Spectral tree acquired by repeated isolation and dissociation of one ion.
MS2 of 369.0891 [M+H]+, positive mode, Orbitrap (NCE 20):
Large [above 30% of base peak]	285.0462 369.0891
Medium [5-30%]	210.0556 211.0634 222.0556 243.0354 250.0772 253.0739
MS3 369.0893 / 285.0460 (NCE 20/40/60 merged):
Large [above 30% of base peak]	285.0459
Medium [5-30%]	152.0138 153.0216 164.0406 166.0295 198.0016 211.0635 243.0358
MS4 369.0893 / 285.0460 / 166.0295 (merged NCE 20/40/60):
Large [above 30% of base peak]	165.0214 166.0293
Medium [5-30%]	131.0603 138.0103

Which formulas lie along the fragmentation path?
C14H18ClN6O2S+, minus C2H4N4 gives C12H14ClN2O2S+
FORMULA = C14H17ClN6O2S
SMILES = C1CN(c2ccc(Cl)cc2NC(=O)CSc2nnnn2C)CCO1
